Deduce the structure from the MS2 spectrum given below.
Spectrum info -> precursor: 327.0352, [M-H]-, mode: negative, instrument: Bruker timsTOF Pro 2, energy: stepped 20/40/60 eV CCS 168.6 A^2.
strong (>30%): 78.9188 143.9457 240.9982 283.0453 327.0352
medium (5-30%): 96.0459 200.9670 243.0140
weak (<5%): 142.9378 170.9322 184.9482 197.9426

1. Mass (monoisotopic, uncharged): 328.0423
2. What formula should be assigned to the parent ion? C13H16BrN2O3-
3. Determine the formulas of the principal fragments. 283.0453 C12H16BrN2O-, 143.9457 C4H3BrN-, 78.9188 Br-
4. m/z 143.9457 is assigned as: C4H3BrN-
5. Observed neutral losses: CO2 (carbon dioxide) to 283.0453
6. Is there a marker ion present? 78.9188 = bromide
7. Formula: C13H17BrN2O3
8. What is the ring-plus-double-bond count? 6
9. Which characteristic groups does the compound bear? carboxylic acid, amide, aryl bromide
10. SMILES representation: CC(C)n1cc(Br)cc1C(=O)N(CC(=O)O)C1CC1
11. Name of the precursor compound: 2-{1-[4-bromo-1-(propan-2-yl)-1H-pyrrol-2-yl]-N-cyclopropylformamido}acetic acid
